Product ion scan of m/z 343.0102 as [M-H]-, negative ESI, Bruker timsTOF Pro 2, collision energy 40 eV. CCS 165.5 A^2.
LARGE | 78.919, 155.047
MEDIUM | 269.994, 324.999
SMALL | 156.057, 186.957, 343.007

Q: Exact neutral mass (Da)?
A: 344.0172
Q: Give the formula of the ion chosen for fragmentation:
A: C13H13BrFN2O3-
Q: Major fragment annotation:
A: 324.999 C13H11BrFN2O2-; 269.994 C11H10BrFNO-; 155.047 C6H7N2O3-; 78.919 Br-
Q: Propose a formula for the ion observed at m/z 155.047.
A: C6H7N2O3-
Q: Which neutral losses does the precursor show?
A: H2O (water) to 324.999
Q: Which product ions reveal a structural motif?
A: 78.919 = bromide
Q: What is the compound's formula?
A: C13H14BrFN2O3
Q: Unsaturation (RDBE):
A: 7
Q: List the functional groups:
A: amide, benzene ring, aryl fluoride, aryl bromide
Q: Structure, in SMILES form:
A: Cc1c(Br)cc(F)cc1C(=O)NC1(C(N)=O)CCOC1
